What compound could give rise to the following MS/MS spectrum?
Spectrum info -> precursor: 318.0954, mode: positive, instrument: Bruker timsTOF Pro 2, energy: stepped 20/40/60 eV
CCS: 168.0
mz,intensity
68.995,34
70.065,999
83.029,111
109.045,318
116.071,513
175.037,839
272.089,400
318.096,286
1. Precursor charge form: [M+H]+
2. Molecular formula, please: C14H14F3NO4
3. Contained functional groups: carboxylic acid; amide; benzene ring; pyrrolidine; trifluoromethyl
4. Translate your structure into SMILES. O=C(O)C1CCCN1C(=O)Cc1cccc(OC(F)(F)F)c1
